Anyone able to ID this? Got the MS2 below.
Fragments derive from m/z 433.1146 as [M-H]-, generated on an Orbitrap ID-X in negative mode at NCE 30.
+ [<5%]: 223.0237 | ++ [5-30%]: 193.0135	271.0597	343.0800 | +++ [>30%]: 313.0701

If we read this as [M-H]-, the neutral should be 433.1146 + 1.0073 = 434.1219 Da.
The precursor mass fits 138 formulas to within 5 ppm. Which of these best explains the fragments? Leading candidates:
C16H19N8O5P +0.6 ppm, 100%
C20H20F2N4O3S -1.2 ppm, 100%
C17H18F4N4O5 +1.3 ppm, 100%
C21H22O10 +1.3 ppm, 100%
Tie-break: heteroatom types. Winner C21H22O10 (+1.3 ppm, RDBE 11); runner-up C16H19N8O5P needs more element kinds.
Major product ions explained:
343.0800 C18H15O7-, loss of C3H6O3
313.0701 C17H13O6-, loss of C4H8O4
271.0597 C15H11O5-, loss of an anhydrohexose (C6H10O5)
193.0135 C9H5O5-, loss of C12H16O5
Substructures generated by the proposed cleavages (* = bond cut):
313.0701 *C(O)C(*)c1c(O)cc2c(c1O)C(=O)CC(c1ccc(O)cc1)O2
271.0597 *c1c(O)cc2c(c1O)C(=O)CC(c1ccc(O)cc1)O2
Compound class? Flavonoid glycosides
Confirmed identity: Naringenin-6-C-glucoside, C21H22O10, O=C1CC(c2ccc(O)cc2)Oc2cc(O)c(C3OC(CO)C(O)C(O)C3O)c(O)c21
